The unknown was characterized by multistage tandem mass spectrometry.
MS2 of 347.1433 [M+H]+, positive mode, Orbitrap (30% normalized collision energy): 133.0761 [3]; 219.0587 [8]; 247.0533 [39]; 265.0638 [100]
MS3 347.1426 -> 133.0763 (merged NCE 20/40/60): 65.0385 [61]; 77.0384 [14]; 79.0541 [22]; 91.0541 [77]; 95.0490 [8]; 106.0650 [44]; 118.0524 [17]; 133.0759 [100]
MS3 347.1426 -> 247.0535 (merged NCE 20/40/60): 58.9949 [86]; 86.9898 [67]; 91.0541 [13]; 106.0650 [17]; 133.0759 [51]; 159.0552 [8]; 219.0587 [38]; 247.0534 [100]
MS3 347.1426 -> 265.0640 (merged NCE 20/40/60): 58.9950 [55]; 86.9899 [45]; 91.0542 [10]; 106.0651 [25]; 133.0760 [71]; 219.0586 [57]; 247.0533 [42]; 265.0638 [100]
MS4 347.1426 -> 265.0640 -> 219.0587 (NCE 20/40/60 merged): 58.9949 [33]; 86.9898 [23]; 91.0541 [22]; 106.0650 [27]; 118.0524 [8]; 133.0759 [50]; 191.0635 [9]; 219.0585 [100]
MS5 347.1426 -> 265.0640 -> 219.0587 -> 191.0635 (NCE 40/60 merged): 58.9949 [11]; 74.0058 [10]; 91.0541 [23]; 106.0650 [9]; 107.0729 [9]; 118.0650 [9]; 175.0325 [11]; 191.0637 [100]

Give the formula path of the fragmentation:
C18H23N2O3S+ -(C10H14O3S)-> C8H9N2+
C18H23N2O3S+ -(C6H12O)-> C12H11N2O2S+
C18H23N2O3S+ -(C6H10)-> C12H13N2O3S+ -(CH2O2)-> C11H11N2OS+ -(CO)-> C10H11N2S+
- Neutral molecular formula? C18H22N2O3S
- Suggested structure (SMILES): Cc1ccc(N=C2SC(CC(=O)O)C(=O)N2C2CCCCC2)cc1
